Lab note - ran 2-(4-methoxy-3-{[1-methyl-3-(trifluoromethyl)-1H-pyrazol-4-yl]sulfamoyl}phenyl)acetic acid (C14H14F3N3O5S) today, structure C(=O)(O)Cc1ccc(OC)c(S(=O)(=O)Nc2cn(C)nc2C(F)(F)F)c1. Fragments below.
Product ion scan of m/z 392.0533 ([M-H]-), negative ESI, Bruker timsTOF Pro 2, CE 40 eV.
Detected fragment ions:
> {77.0377, 4}
> {105.0338, 27}
> {121.0301, 17}
> {147.0652, 8}
> {164.0405, 2}
> {164.0453, 13}
> {168.9959, 100}
> {303.0303, 5}
> {316.0376, 42}
> {317.0448, 48}
> {333.0387, 5}
> {334.0516, 3}
Ion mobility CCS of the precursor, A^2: 186.3
